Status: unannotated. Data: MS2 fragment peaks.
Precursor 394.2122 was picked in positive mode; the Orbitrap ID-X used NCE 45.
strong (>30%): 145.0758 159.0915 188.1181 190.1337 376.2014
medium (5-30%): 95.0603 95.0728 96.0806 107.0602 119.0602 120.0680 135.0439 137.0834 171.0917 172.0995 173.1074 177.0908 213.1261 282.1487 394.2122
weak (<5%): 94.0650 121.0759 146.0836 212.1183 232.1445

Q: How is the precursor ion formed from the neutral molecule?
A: [M+H]+
Q: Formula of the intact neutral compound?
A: C23H27N3O3
Q: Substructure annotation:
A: amide; aniline nitrogen; benzene ring; pyridine; pyrrolidine
Q: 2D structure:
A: CC1(C)Cc2cccc(OCC(=O)N3CCC4CN(c5ccccn5)CC43)c2O1
